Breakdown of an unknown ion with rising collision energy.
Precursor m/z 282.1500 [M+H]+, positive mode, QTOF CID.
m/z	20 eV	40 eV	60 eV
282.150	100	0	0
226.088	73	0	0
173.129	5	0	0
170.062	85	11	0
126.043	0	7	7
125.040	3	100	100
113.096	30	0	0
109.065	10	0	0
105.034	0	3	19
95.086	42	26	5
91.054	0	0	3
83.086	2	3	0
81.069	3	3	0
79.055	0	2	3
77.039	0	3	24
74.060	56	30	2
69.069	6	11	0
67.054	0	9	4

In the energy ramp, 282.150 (C15H21FNO3+) starts as the base peak and 125.040 (C7H6FO+) ends as it.
FRAGMENTS	226.088 C11H13FNO3+; 170.062 C8H9FNO2+; 125.040 C7H6FO+; 113.096 C7H13O+; 109.065 C7H9O+; 105.034 C7H5O+; 95.086 C7H11+; 77.039 C6H5+
FORMULA	C15H20FNO3
SMILES	CC1(C)CC(NC(=O)Cc2ccc(O)c(F)c2)CCO1
